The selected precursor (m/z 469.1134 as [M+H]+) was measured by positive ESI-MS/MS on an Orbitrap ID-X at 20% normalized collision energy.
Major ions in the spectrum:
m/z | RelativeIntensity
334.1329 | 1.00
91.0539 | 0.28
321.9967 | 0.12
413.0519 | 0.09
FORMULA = C21H26BrFN2O4
PRECURSOR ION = C21H27BrFN2O4+
FRAGMENTS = 413.0519 C17H19BrFN2O4+, 334.1329 C17H19FN2O4+, 321.9967 C10H12BrFN2O4+, 91.0539 C7H7+
SMILES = CC(C)(C)OC(=O)Nc1cc(Br)c(NCC(O)COCc2ccccc2)cc1F
